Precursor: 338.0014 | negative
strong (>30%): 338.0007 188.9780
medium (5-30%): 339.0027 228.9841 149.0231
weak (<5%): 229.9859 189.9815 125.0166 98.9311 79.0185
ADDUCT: [M-H]-
CANDIDATE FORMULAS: C14H5F4N3OS (-0.8 ppm), C13H10ClN3O4S (+1.8 ppm), C9H14N3O5PS2 (-7.6 ppm); 108 CHNOPSFCl formulas within 10 ppm
FORMULA: C13H10ClN3O4S
NAME: 2-chloro-N-[5-(furan-2-yl)-1,3,4-oxadiazol-2-yl]-5-methylbenzene-1-sulfonamide
SMILES: Cc1ccc(Cl)c(S(=O)(=O)Nc2nnc(-c3ccco3)o2)c1
INSTRUMENT: Bruker timsTOF Pro 2
COLLISION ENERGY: 20 eV
CCS: 173.7
